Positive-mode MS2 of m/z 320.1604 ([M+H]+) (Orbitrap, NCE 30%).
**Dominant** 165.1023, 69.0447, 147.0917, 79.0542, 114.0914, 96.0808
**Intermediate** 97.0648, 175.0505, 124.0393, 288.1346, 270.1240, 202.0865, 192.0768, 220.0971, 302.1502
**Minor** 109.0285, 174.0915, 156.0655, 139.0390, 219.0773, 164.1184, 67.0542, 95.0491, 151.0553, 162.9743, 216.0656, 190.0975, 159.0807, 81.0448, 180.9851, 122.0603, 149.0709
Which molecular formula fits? C16H21N3O4
Connectivity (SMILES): c1ccnn1CC1CC(O)C(NC(=O)c2occc2COC)C1
